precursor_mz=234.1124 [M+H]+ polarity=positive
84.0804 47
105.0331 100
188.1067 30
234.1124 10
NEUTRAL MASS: 233.1052
FORMULA: C13H15NO3
FRAGMENTS: 188.1067 C12H14NO+, 105.0331 C7H5O+, 84.0804 C5H10N+
NEUTRAL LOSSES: CH2O2 (formic acid (or H2O + CO)) to 188.1067
GROUPS: carboxylic acid; amide; benzene ring; pyrrolidine
SMILES: CC1(C(=O)O)CCCN1C(=O)c1ccccc1
INSTRUMENT: Orbitrap ID-X
COLLISION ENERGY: NCE 20%
